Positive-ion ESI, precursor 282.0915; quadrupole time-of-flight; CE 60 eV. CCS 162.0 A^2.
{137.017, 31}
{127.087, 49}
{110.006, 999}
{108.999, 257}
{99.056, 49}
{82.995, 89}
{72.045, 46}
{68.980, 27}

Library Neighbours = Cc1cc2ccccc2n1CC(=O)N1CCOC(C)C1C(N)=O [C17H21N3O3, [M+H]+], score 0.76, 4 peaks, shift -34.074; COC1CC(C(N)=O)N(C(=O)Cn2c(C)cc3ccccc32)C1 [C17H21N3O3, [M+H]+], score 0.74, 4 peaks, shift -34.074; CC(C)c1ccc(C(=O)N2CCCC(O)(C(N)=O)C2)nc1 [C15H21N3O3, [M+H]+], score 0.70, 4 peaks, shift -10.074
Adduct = [M+H]+
Formula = C12H15N3O3S
Smiles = CCN(CC)C(=O)Cn1nc(-c2cccs2)oc1=O
Name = N,N-diethyl-2-[2-oxo-5-(thiophen-2-yl)-2,3-dihydro-1,3,4-oxadiazol-3-yl]acetamide
